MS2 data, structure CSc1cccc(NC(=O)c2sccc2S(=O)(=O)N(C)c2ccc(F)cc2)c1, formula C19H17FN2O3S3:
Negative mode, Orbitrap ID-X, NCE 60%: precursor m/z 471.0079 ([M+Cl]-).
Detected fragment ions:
58.995 13
64.970 8
82.995 64 C4H3S-
91.981 7 CH2NO2S-
134.040 29
146.957 73
172.056 7
191.020 48
206.043 100
